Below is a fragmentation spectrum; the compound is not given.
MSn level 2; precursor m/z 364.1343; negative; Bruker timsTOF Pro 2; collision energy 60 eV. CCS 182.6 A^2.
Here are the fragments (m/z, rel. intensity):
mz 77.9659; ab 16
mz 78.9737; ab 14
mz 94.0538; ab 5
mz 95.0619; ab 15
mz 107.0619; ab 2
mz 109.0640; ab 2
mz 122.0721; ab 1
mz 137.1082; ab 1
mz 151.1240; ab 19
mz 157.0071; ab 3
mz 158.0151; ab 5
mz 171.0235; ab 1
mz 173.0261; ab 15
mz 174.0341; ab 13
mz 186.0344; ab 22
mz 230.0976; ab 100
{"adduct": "[M-H]-", "neutral_mass": "365.1409", "precursor_ion": "C17H22N3O4S-", "fragments": "186.0344 C6H8N3O2S-, 174.0341 C5H8N3O2S-, 158.0151 C5H6N2O2S-, 151.1240 C9H15N2-, 95.0619 C5H7N2-, 94.0538 C5H6N2-, 78.9737 HNO2S-, 77.9659 NO2S-", "formula": "C17H23N3O4S", "rdbe": "8", "groups": "carboxylic acid; sulfonamide; benzene ring; pyrazole", "smiles": "Cc1nn(CC(C)C)c(C)c1S(=O)(=O)NCc1ccc(C(=O)O)cc1", "name": "4-{[3,5-dimethyl-1-(2-methylpropyl)-1H-pyrazole-4-sulfonamido]methyl}benzoic acid"}
